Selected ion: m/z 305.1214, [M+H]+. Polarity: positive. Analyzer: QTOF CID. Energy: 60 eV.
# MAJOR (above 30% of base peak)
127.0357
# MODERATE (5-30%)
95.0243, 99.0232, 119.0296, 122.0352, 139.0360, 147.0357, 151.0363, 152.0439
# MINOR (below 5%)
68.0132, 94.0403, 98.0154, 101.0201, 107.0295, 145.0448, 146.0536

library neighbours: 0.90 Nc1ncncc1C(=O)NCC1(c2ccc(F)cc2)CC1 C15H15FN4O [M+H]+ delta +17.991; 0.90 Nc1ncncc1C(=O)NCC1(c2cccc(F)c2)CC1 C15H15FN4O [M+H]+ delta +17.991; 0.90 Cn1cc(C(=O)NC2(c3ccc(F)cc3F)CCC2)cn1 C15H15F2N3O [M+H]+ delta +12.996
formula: C15H14F2N4O
fragments: 152.0439 C9H6F2+, 151.0363 C9H5F2+, 139.0360 C8H5F2+, 127.0357 C7H5F2+, 122.0352 C5H4N3O+, 119.0296 C8H4F+, 107.0295 C7H4F+
groups: amide; benzene ring; pyrimidine; aryl fluoride
smiles: Nc1ncncc1C(=O)NC1(c2ccc(F)cc2F)CCC1
name: 4-amino-N-[1-(2,4-difluorophenyl)cyclobutyl]pyrimidine-5-carboxamide
